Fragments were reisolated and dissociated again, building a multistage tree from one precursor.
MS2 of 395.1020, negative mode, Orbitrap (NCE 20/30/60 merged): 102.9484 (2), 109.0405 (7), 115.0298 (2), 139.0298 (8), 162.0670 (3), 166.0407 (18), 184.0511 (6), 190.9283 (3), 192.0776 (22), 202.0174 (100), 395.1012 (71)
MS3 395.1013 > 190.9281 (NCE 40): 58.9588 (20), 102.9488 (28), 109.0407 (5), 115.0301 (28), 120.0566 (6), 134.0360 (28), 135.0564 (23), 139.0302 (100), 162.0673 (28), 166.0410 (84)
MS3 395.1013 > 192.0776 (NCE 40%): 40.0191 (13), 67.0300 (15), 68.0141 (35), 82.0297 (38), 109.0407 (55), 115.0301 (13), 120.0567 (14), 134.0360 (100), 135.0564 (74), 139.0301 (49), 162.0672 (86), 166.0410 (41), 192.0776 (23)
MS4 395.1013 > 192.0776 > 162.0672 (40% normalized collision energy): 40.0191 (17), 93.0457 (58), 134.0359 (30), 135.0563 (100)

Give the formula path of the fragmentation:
C19H16ClN6O2- -(C10H6ClN3)-> C9H10N3O2- -(CH2O)-> C8H8N3O-
How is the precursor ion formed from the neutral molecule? [M-H]-. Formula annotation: C19H17ClN6O2. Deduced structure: O=C(C)c1cc(C(=O)NC(C)Cn2ccc(-c3ccc(C#N)c(Cl)c3)n2)[nH]n1.
